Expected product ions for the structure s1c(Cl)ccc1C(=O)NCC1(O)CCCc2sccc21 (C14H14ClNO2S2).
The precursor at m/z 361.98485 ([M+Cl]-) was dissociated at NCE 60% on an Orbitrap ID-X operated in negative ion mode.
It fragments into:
MZ 41.99826 INT 100 CNO-, MZ 80.98036 INT 25 C4HS-, MZ 116.95719 INT 89 C4H2ClS-
